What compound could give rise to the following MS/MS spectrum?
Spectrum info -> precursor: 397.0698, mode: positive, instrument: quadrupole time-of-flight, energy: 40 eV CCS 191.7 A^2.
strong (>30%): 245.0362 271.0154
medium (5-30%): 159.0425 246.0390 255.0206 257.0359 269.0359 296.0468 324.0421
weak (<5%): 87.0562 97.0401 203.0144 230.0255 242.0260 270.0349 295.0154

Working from [M+H]+: M = 397.0698 - 1.0073 = 396.0625 Da.
Taking C15H11F3N6O2S from the 227 candidates at 10 ppm (+2.3 ppm error, RDBE 12).
Fragment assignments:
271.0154 C11H6F3N2OS+, loss of C4H6N4O
255.0206 C11H6F3N2S+, loss of C4H6N4O2
245.0362 C10H8F3N2S+, loss of C5H4N4O2
230.0255 C10H7F3NS+, loss of C5H5N5O2
Fragment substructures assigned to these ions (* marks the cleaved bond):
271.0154 *C(=O)Nc1nc(-c2c(F)cc(F)cc2F)c(C)s1
245.0362 *Nc1nc(-c2c(F)cc(F)cc2F)c(C)s1
230.0255 *c1nc(-c2c(F)cc(F)cc2F)c(C)s1
So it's c1(F)cc(F)cc(F)c1-c1nc(NC(=O)c2cn(CC(N)=O)nn2)sc1C, which fits C15H11F3N6O2S.
